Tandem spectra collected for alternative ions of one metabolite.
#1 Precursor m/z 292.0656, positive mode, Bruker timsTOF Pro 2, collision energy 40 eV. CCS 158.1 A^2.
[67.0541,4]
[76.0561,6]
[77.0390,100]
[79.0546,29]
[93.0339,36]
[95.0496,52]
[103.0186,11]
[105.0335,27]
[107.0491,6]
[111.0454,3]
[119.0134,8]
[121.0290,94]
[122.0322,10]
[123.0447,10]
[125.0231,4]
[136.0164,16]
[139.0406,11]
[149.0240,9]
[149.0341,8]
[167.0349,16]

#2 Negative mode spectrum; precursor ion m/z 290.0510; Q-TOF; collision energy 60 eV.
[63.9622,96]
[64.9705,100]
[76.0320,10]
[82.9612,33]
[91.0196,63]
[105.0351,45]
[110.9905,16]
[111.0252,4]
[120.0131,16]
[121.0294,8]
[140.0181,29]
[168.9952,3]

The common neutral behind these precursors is 291.0583 from 292.0656 as [M+H]+, 291.0583 from 290.0510 as [M-H]-.
What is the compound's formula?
C11H14FNO5S
Formula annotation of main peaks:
from the [M+H]+ precursor, 105.0335 C7H5O+; 95.0496 C6H7O+; 93.0339 C6H5O+; 79.0546 C6H7+; 77.0390 C6H5+
Annotation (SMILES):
COc1cc(C(=O)O)ccc1S(=O)(=O)N(C)CCF
Which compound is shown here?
4-[(2-fluoroethyl)(methyl)sulfamoyl]-3-methoxybenzoic acid
